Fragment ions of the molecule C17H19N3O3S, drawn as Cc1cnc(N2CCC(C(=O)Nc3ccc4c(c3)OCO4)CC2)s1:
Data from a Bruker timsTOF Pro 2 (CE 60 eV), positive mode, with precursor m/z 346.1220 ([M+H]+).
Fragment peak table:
73.011 10
100.022 13
113.030 7
125.017 6
126.038 4
127.033 100
136.040 11
139.033 3
152.040 3
153.049 26
164.052 2
165.049 4
179.064 3
181.080 5
